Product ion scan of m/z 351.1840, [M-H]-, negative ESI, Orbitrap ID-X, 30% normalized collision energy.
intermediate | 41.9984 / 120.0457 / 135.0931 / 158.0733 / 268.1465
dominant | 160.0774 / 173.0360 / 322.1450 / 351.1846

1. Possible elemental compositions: C13H24N10S (+1.9 ppm), C12H29ClN8S (-3.3 ppm), C11H26FN8O2P (+3.5 ppm), C20H24N4O2 (+3.8 ppm), C16H29FO7 (+4.4 ppm); 19 CHNOPSFCl formulas within 5 ppm
2. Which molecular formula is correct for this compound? C20H24N4O2
3. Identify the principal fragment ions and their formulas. 322.1450 C18H18N4O2-, 268.1465 C16H18N3O-, 173.0360 C9H5N2O2-, 160.0774 C10H10NO-, 158.0733 C9H8N3-, 135.0931 C8H11N2-, 120.0457 C7H6NO-, 41.9984 CNO-
4. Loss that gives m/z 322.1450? C2H5
5. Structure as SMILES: Cn1nc2c(c1CNC(=O)c1cccc(C(=O)NC3CC3)c1)CCCC2
